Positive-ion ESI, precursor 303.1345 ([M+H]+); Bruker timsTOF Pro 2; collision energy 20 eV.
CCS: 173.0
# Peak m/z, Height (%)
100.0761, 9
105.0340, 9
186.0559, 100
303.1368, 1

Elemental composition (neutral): C16H18N2O4. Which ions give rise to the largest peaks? 186.0559 C11H8NO2+, 100.0761 C5H10NO+. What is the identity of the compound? 2-(dimethylcarbamoyl)ethyl 3-methyl-5-phenyl-1,2-oxazole-4-carboxylate. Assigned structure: Cc1noc(-c2ccccc2)c1C(=O)OCCC(=O)N(C)C.
